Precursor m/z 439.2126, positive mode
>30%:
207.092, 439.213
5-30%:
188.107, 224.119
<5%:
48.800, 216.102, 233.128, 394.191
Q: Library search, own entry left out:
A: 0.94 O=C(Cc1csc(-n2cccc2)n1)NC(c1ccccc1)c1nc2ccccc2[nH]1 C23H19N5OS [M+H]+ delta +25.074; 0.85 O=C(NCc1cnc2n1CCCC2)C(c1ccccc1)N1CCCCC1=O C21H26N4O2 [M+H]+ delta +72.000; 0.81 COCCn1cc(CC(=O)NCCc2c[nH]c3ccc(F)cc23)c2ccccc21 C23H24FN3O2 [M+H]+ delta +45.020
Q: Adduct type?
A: [M+H]+
Q: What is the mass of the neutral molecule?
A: 438.2056
Q: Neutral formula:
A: C27H26N4O2
Q: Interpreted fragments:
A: 224.119 C14H14N3+; 216.102 C13H14NO2+; 207.092 C14H11N2+; 188.107 C12H14NO+
Q: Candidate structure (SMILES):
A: COCCn1cc(CC(=O)NC(c2ccccc2)c2nc3ccccc3[nH]2)c2ccccc21
Q: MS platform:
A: Orbitrap ID-X
Q: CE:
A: NCE 20%
